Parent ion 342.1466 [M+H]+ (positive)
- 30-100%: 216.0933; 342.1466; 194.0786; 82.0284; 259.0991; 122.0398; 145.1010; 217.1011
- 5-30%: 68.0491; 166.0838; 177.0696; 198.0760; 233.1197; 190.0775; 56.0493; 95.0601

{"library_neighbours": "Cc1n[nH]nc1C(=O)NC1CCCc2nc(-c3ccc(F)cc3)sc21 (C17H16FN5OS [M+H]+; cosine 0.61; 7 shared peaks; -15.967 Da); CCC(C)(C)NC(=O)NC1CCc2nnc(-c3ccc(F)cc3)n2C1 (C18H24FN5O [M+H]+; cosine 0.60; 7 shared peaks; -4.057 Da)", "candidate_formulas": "C15H26ClF2NOS (+0.5 ppm), C16H16FN7O (-2.1 ppm), C15H23N3O4S (-4.7 ppm); 27 CHNOPSFCl formulas within 5 ppm", "formula": "C16H16FN7O", "fragments": "259.0991 C13H12FN4O+, 216.0933 C12H11FN3+, 82.0284 C4H4NO+", "rdbe": "12", "smiles": "Cn1nncc1C(=O)NC1CCc2nnc(-c3ccc(F)cc3)n2C1", "instrument": "Orbitrap ID-X", "collision_energy": "NCE 20/30/60 merged"}
